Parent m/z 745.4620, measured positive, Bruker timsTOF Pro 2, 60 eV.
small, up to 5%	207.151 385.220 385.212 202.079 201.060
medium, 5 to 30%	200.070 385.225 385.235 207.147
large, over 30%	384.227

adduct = [2M+Na]+
formula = C20H31N3O3
rdbe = 7
smiles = COCc1ccc(CNC(=O)N2CCC(CN3CCOCC3)CC2)cc1
